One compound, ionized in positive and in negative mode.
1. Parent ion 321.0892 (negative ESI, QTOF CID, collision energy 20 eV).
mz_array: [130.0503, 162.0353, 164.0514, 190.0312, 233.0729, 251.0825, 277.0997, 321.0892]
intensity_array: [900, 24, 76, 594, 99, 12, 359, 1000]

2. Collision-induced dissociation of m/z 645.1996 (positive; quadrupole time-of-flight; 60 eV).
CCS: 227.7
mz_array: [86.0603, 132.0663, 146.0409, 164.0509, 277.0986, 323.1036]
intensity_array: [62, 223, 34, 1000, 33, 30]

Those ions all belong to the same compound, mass 322.0965 from 321.0892 as [M-H]-; 322.0962 from 645.1996 as [2M+H]+.
formula	C15H15FN2O5
fragments	from the [2M+H]+ precursor, 323.1036 C15H16FN2O5+, 277.0986 C14H14FN2O3+, 164.0509 C9H7FNO+, 132.0663 C5H10NO3+, 86.0603 C4H8NO+
smiles	c12ccc(F)cc1NC(=O)CC2C(=O)N1CCOC(C(=O)O)C1
